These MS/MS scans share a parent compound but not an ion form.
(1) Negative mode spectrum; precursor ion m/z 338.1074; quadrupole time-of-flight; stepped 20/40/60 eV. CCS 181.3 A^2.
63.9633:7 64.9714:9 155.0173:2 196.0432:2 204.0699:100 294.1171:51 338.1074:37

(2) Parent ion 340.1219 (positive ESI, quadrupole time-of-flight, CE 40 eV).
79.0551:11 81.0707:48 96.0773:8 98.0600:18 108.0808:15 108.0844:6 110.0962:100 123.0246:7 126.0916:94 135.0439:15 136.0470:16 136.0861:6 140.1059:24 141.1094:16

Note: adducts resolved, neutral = 339.1147 from 338.1074 as [M-H]-; 339.1146 from 340.1219 as [M+H]+.
formula	C16H21NO5S
fragments	from the [M-H]- precursor, 294.1171 C15H20NO3S-, 204.0699 C8H14NO3S-, 64.9714 HO2S-, 63.9633 O2S-
smiles	Cc1ccc(S(=O)(=O)N2CCOC(C)(C3CC3)C2)cc1C(=O)O
name	5-[(2-cyclopropyl-2-methylmorpholin-4-yl)sulfonyl]-2-methylbenzoic acid
